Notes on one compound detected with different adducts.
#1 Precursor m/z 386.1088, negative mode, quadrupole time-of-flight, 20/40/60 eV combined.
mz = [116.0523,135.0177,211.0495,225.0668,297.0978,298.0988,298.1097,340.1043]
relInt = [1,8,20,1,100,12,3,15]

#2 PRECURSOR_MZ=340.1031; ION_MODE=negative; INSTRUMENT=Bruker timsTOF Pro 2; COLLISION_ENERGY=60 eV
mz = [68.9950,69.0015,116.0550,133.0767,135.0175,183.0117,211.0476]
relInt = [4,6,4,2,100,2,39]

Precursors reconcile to 341.1106 from 386.1088 as [M+HCOO]-; 341.1104 from 340.1031 as [M-H]-.
{"formula": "C14H14F3N5O2", "fragments": "from the [M-H]- precursor, 211.0476 C10H6F3N2-, 135.0175 C4H2F3N2-, 68.9950 CF3-", "smiles": "NC(=O)NCC(=O)NCc1ccc(-n2ccc(C(F)(F)F)n2)cc1"}
